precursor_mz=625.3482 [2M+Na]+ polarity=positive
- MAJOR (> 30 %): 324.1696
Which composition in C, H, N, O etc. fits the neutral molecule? C17H23N3O2. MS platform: Bruker timsTOF Pro 2. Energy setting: 40 eV. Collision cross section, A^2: 251.0.
